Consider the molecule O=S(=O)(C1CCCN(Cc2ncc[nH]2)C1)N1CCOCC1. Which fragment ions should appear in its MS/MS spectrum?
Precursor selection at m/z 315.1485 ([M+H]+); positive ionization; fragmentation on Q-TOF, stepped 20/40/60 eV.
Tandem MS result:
Peak m/z	rel. int.	annotation
68.050	0.03	C4H6N+
70.066	0.09	C4H8N+
81.045	0.22	C4H5N2+
82.065	0.03	C5H8N+
84.081	0.67	C5H10N+
88.076	0.07	C4H10NO+
96.081	0.27	C6H10N+
98.097	0.52	C6H12N+
100.076	0.12
162.059	0.11	C6H12NO2S+
164.118	0.20	C9H14N3+
228.081	0.09	C9H14N3O2S+
235.111	0.84	C9H19N2O3S+
237.107	0.05
247.111	0.25	C10H19N2O3S+
315.149	1.00	C13H23N4O3S+
Ion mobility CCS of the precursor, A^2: 170.2
